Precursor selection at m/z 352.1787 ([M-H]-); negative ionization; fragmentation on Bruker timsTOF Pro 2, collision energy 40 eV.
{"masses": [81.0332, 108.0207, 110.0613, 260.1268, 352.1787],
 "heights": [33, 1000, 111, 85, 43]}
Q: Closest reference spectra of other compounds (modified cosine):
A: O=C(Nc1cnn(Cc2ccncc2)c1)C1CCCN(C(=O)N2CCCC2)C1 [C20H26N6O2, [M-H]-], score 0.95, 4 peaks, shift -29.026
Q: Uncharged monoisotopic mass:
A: 353.1852
Q: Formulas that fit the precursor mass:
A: C10H25FN9O2P (+2.0 ppm), C19H23N5O2 (+2.3 ppm), C17H28N3O3P (-2.4 ppm), C15H29ClFN3O3 (-6.1 ppm), C24H23N3 (-9.1 ppm); 34 CHNOPSFCl formulas within 10 ppm
Q: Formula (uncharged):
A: C19H23N5O2
Q: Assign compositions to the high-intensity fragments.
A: 260.1268 C13H16N4O2-, 110.0613 C6H8NO-, 108.0207 C4H2N3O-, 81.0332 C5H5O-
Q: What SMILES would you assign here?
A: O=C(Nc1cnn(Cc2ccccn2)c1)C1CCCN(C(=O)C2CC2)C1
